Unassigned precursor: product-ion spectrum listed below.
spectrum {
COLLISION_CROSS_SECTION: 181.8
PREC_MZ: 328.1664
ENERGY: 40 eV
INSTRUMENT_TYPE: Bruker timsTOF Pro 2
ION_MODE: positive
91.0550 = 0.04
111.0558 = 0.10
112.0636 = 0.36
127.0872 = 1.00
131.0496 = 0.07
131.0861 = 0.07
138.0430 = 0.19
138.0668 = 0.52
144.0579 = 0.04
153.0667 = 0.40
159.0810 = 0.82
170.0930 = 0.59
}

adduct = [M+H]+
neutral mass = 327.1583
precursor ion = C18H22N3O3+
fragments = 170.0930 C7H12N3O2+, 159.0810 C11H11O+, 153.0667 C7H9N2O2+, 138.0668 C6H8N3O+, 127.0872 C6H11N2O+
formula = C18H21N3O3
rdbe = 10
smiles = COc1c(C(=O)NC(C)c2oc3ccccc3c2C)c(C)nn1C
